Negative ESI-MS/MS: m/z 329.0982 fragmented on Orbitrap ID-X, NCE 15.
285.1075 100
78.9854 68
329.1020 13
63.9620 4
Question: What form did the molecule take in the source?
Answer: [M-H]-
Question: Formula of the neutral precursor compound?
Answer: C14H19FN2O4S
Question: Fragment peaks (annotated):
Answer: 285.1075 C13H18FN2O2S-; 78.9854 CH3O2S-; 63.9620 O2S-
Question: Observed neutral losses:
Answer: CO2 (carbon dioxide) to 285.1075
Question: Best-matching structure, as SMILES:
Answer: CS(=O)(=O)N1CCCN(C(C(=O)O)c2ccc(F)cc2)CC1
